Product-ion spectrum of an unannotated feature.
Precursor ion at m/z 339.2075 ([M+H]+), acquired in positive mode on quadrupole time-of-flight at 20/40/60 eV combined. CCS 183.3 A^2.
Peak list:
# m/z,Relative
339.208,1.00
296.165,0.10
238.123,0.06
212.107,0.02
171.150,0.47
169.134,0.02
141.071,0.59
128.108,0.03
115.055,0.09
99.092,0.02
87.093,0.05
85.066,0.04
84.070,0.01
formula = C21H26N2O2
smiles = C(C1CCCO1)N1CCN(C(=O)Cc2ccc3ccccc3c2)CC1
